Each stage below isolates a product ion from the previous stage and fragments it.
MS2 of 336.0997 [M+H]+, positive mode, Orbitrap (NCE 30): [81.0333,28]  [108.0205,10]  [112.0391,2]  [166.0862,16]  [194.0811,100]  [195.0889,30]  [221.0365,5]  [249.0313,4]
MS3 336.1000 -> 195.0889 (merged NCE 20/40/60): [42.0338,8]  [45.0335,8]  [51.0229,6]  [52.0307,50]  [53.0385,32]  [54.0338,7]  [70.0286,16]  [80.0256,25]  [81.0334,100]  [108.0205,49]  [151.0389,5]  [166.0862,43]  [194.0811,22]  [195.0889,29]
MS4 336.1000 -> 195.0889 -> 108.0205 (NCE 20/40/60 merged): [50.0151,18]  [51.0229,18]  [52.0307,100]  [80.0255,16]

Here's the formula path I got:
C17H19ClNO4+ -(C7H6ClO)-> C10H13NO3+ -(C4H9NO)-> C6H4O2+
FORMULA: C17H18ClNO4
SMILES: Cc1cc(OCc2ccc(C(=O)N3CCOCC3)o2)ccc1Cl
